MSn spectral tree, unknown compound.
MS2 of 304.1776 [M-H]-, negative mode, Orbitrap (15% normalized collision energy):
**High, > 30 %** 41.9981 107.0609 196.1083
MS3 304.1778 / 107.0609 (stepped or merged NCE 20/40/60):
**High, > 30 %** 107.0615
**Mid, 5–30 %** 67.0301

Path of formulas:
C15H22N5O2-, minus C9H15N3O2 gives C6H7N2-
1. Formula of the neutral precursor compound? C15H23N5O2
2. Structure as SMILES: CNC(=O)CN1CCC(NC(=O)Nc2ccnc(C)c2)CC1
